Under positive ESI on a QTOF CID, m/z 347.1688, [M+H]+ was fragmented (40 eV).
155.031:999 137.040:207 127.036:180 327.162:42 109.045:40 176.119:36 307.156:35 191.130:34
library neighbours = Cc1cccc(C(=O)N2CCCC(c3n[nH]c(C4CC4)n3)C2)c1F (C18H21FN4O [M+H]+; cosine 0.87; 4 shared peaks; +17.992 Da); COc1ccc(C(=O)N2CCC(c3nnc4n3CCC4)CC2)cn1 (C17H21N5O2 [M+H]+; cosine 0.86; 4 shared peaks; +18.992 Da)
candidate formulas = C18H20F2N4O (+2.9 ppm), C12H22F4N4O3 (-3.7 ppm), C11H23N8O3P (-4.5 ppm); 55 CHNOPSFCl formulas within 10 ppm
formula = C18H20F2N4O
fragments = 155.031 C8H5F2O+, 137.040 C8H6FO+, 127.036 C7H5F2+
groups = amide, benzene ring, piperidine
smiles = O=C(c1cccc(C(F)F)c1)N1CCCC(c2n[nH]c(C3CC3)n2)C1
